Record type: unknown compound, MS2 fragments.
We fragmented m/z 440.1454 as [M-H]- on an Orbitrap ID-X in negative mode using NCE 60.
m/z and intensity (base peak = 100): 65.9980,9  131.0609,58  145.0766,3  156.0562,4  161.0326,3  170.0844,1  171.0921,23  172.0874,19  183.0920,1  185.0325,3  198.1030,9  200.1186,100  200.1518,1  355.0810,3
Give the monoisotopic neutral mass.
441.1525
Precursor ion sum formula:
C21H17F3N7O-
MS2 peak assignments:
200.1186 C12H14N3-; 198.1030 C12H12N3-; 172.0874 C10H10N3-; 171.0921 C11H11N2-; 156.0562 C9H6N3-; 131.0609 C8H7N2-
State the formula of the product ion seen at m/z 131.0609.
C8H7N2-
What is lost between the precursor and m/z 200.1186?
C9H3F3N4O
What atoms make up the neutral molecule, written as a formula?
C21H18F3N7O
RDBE:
15
Functional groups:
amide; benzene ring; pyridine; pyrrolidine; imidazole; trifluoromethyl
Elucidated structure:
c1(C)ccc2nc(C3CCCN3C(=O)c3cn(-c4ccc(C(F)(F)F)cn4)nn3)[nH]c2c1
